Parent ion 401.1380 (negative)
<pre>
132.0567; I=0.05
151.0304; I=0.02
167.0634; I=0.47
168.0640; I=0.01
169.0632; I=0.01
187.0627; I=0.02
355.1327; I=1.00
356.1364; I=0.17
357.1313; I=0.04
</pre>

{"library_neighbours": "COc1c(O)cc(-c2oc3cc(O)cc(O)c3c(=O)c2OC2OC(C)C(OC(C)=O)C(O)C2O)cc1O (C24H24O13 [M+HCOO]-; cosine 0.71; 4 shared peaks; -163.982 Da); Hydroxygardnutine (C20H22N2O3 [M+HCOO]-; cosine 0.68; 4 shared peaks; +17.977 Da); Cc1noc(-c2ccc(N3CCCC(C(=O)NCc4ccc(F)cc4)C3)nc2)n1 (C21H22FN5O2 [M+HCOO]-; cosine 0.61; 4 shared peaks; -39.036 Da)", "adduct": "[M+HCOO]-", "formula": "C19H21ClN4O", "fragments": "355.1327 C19H20ClN4O-; 167.0634 C10H12Cl-; 132.0567 C7H6N3-", "smiles": "CC(C)C(C(=O)NCCc1nnc2ccccn12)c1ccc(Cl)cc1", "name": "2-(4-chlorophenyl)-3-methyl-N-(2-{[1,2,4]triazolo[4,3-a]pyridin-3-yl}ethyl)butanamide", "instrument": "Bruker timsTOF Pro 2", "collision_energy": "stepped 20/40/60 eV", "ccs": "192.1"}
